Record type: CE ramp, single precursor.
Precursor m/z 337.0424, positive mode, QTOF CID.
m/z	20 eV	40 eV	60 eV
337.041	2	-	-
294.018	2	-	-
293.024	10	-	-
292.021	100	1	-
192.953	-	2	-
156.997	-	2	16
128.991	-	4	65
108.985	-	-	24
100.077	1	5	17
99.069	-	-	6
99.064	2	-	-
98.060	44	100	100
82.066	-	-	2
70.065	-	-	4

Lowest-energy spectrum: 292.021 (C11H12ClFNO3S+) on top. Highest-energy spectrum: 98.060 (C5H8NO+) on top.
1. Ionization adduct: [M+H]+
2. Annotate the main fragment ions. 292.021 C11H12ClFNO3S+, 100.077 C5H10NO+, 98.060 C5H8NO+
3. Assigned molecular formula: C12H14ClFN2O4S
4. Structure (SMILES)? CC1OCCN(S(=O)(=O)c2ccc(F)c(Cl)c2)C1C(N)=O
